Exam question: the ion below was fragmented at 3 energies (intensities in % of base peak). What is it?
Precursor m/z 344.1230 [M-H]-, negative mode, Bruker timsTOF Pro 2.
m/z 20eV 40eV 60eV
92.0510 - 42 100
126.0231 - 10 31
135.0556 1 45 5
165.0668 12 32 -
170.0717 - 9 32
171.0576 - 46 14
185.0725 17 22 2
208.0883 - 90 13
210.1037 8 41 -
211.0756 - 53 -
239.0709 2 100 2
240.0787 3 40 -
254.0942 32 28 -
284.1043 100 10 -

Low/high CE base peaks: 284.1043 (C15H14N3O3-) / 92.0510 (C6H6N-).
- Determine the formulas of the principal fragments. 284.1043 C15H14N3O3-, 185.0725 C11H9N2O-, 171.0576 C7H8FN2O2-, 170.0717 C10H8N3-, 165.0668 C8H9N2O2-, 135.0556 C7H7N2O-, 92.0510 C6H6N-
- What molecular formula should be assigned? C15H18F3N3O3
- Suggested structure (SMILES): O=C(CNC(=O)C1COCCN1CC(F)(F)F)Nc1ccccc1
- Which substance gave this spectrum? N-phenyl-2-{[4-(2,2,2-trifluoroethyl)morpholin-3-yl]formamido}acetamide
